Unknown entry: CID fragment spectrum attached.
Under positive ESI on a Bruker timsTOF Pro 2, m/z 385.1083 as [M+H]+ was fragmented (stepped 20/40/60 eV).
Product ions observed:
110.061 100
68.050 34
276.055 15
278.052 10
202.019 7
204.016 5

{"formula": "C18H22Cl2N2O3", "groups": "ester; tertiary amine; benzene ring; aryl chloride", "smiles": "CCOC(=O)C(c1cc(Cl)cc(Cl)c1)N(CC)Cc1c(C)noc1C"}
